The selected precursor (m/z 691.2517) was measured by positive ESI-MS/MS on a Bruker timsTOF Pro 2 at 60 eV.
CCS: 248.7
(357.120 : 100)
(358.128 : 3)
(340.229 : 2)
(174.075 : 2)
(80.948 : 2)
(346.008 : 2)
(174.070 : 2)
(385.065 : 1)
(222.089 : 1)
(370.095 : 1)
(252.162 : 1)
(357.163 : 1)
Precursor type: [2M+Na]+
Neutral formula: C15H18F4N2O2
Precursor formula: C30H36F8N4NaO4+
Calculate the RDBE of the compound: 6
Putative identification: 4-(difluoromethyl)-N-[(1S)-1-(2,4-difluorophenyl)ethyl]-4-hydroxypiperidine-1-carboxamide
Annotated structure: CC(NC(=O)N1CCC(O)(C(F)F)CC1)c1ccc(F)cc1F
